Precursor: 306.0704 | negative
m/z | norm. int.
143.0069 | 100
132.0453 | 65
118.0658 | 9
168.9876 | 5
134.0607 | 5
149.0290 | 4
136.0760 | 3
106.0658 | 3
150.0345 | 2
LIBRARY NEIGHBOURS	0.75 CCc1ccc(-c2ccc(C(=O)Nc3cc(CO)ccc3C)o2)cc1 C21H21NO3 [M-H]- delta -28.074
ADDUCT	[M-H]-
NEUTRAL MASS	307.0775
FORMULA	C16H15ClFNO2
FRAGMENTS	168.9876 C8H3ClFO-; 143.0069 C7H5ClF-; 134.0607 C8H8NO-; 132.0453 C8H6NO-; 118.0658 C8H8N-
NAME	2-(2-chloro-4-fluorophenyl)-N-[5-(hydroxymethyl)-2-methylphenyl]acetamide
SMILES	Cc1ccc(CO)cc1NC(=O)Cc1ccc(F)cc1Cl
INSTRUMENT	Bruker timsTOF Pro 2
COLLISION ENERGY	40 eV
CCS	173.0
